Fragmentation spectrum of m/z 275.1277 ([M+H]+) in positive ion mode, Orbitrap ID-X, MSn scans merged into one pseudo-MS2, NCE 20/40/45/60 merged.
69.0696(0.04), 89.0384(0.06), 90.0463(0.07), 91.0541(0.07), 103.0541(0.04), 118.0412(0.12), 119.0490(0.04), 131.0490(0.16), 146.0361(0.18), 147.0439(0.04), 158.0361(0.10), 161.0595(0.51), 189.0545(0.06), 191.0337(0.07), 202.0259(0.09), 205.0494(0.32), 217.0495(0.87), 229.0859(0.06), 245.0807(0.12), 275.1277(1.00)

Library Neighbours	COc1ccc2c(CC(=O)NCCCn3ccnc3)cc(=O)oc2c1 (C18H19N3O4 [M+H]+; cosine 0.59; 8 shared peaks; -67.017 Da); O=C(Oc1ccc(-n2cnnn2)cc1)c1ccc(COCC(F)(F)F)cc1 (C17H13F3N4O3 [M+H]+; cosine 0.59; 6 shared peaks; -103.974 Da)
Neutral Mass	274.1205
Formula	C16H18O4
Diagnostic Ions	91.0541 = benzyl/tropylium
Rdbe	8
Np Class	Shikimates and Phenylpropanoids / Coumarins / Simple coumarins
Name	Toddaculin
Smiles	COc1cc2oc(=O)ccc2c(OC)c1CC=C(C)C
Main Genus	Toddalia
